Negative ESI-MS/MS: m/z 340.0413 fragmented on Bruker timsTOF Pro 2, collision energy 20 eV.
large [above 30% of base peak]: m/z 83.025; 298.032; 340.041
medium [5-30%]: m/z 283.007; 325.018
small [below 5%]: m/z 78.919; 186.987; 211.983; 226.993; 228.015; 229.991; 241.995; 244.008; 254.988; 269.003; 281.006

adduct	[M-H]-
precursor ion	C12H15BrN5O2-
formula	C12H16BrN5O2
rdbe	7
groups	amide, pyrazole, aryl bromide
smiles	C(c1noc(C)n1)N(C)C(=O)c1[nH]nc(C(C)C)c1Br
